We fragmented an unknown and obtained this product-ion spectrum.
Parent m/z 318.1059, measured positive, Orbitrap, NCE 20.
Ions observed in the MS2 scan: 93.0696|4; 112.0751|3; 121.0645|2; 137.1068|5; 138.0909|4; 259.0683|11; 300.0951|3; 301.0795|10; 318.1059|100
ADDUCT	[M+H]+
FORMULA	C13H14F3N3O3
SMILES	O=C1CCC2CN(C(=O)c3coc(C(F)(F)F)n3)CCC2N1
NAME	6-[2-(trifluoromethyl)-1,3-oxazole-4-carbonyl]-decahydro-1,6-naphthyridin-2-one
